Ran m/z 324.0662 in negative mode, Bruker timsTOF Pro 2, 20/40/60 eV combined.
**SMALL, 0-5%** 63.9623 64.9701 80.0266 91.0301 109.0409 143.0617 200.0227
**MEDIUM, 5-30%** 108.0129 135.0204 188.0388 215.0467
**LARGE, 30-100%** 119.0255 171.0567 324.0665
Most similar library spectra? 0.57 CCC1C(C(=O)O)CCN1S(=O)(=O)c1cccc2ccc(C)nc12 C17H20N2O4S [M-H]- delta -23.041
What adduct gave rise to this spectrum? [M-H]-
Candidate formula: C13H15N3O5S
Precursor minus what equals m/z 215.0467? C2H7NO2S
Resolved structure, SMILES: CN(C)S(=O)(=O)c1cc(C(=O)Nc2ccncc2O)c(C)o1
